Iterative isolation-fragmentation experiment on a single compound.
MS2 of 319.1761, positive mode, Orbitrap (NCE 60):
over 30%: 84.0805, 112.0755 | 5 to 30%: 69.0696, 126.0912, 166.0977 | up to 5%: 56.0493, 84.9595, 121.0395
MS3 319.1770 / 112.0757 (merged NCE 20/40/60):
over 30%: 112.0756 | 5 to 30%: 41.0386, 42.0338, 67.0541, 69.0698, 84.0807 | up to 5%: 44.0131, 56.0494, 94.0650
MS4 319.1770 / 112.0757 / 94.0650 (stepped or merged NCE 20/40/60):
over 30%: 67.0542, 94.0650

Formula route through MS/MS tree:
C16H23N4O3+, minus C10H13N3O2 gives C6H10NO+, minus H2O gives C6H8N+
{"adduct": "[M+H]+", "formula": "C16H22N4O3", "smiles": "CC(=O)N1CCCC(C(=O)Nc2cc(C(=O)N(C)C)ccn2)C1"}
